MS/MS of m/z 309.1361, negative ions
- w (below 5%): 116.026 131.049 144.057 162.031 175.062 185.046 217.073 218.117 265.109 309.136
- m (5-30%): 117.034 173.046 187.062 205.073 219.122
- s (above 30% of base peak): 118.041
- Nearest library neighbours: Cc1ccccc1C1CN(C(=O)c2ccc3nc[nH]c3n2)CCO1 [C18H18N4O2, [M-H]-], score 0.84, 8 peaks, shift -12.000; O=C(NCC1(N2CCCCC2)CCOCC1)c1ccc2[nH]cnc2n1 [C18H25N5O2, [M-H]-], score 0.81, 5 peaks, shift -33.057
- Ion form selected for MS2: [M-H]-
- Possible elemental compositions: C17H18N4O2 (+1.3 ppm), C17H26OS2 (+2.8 ppm), C12H24FN2O4P (-7.7 ppm), C10H23FN6S2 (+7.8 ppm); 33 CHNOPSFCl formulas within 10 ppm
- Predicted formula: C17H18N4O2
- What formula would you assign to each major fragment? 205.073 C9H9N4O2-; 187.062 C9H7N4O-; 173.046 C8H5N4O-; 131.049 C9H7O-; 118.041 C6H4N3-
- Identify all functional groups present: amide; alcohol; benzene ring; pyridine; imidazole
- What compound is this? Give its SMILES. O=C(c1ccc2nc[nH]c2n1)N(CCO)CCc1ccccc1
- Known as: N-(2-hydroxyethyl)-N-(2-phenylethyl)-3H-imidazo[4,5-b]pyridine-5-carboxamide
- Instrument: Bruker timsTOF Pro 2
- CE: 40 eV
- CCS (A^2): 175.3
